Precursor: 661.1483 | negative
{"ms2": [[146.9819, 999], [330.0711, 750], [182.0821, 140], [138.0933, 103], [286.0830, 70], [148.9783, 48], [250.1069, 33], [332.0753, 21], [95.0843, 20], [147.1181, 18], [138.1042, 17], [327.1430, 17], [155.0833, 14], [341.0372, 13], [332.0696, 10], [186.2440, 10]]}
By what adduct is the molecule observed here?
[2M-H]-
Molecular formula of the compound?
C15H16ClF2NO3
Annotate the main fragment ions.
330.0711 C15H15ClF2NO3-, 182.0821 C9H12NO3-, 146.9819 C6H2ClF2-
Proposed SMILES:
O=C(O)CC1CCCN(C(=O)c2cc(F)c(F)cc2Cl)CC1
Which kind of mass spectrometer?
Bruker timsTOF Pro 2
Energy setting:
60 eV
CCS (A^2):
239.8
